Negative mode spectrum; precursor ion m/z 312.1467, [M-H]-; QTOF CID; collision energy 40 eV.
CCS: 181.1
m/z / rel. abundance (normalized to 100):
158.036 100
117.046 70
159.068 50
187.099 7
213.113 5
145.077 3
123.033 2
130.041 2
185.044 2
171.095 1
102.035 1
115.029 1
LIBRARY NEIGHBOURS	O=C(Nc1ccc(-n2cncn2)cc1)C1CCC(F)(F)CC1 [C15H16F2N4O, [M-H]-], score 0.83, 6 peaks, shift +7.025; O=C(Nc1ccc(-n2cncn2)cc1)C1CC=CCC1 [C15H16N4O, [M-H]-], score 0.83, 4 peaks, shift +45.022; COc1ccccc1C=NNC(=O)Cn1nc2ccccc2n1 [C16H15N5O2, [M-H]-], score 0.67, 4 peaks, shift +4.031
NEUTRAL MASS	313.1539
CANDIDATE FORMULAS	C16H19N5O2 (+0.3 ppm), C11H22F3N5S (-2.6 ppm), C14H24N3O3P (-5.0 ppm); 25 CHNOPSFCl formulas within 10 ppm
FORMULA	C16H19N5O2
GROUPS	amide, benzene ring
SMILES	C=C(C)CN(CC)C(=O)C(=O)Nc1ccc(-n2cncn2)cc1
